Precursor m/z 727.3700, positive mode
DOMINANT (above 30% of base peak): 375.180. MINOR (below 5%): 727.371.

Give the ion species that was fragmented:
[2M+Na]+
Mass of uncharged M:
352.1899
Give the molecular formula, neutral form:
C20H24N4O2
Which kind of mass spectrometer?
Bruker timsTOF Pro 2
Which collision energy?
20 eV
CCS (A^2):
276.8
